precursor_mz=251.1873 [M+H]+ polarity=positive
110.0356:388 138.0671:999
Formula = C13H22N4O
Precursor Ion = C13H23N4O+
Name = N-(2-cyclobutylpropan-2-yl)-2-ethyl-5-methyl-2H-1,2,3-triazole-4-carboxamide
Smiles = n1c(C(=O)NC(C)(C)C2CCC2)c(C)nn1CC
Instrument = Bruker timsTOF Pro 2
Collision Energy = 40 eV
Ccs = 159.7
